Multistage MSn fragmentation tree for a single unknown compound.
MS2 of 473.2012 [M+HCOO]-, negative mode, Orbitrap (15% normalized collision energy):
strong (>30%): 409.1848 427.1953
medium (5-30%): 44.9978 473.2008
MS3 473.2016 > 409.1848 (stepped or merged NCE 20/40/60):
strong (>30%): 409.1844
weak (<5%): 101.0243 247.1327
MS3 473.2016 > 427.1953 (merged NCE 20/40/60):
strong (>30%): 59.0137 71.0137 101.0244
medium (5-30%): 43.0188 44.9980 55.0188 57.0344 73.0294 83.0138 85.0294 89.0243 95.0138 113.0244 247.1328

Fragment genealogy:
C22H33O11- -(CH4O3)-> C21H29O8-
C22H33O11- -(CH2O2)-> C21H31O9-
Q: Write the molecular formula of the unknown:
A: C21H32O9
Q: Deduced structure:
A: C=C1C(=O)OC2CC(C)=C(C(C)CCCOC3OC(CO)C(O)C(O)C3O)C(O)C12
